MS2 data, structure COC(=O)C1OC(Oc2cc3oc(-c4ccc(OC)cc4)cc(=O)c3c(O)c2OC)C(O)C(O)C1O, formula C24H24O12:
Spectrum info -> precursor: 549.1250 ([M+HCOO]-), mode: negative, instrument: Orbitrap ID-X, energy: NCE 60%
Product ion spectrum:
-----
297.0403 | 100 "C16H9O6-"
298.0482 | 50 "C16H10O6-"
283.0248 | 34
269.0454 | 17 "C15H9O5-"
313.0717 | 13 "C17H13O6-"
254.0582 | 10 "C15H10O4-"
44.9979 | 7 "CHO2-"
254.0222 | 5
299.0559 | 4 "C16H11O6-"
311.0561 | 3 "C17H11O6-"
282.0169 | 3
227.0348 | 3
-----
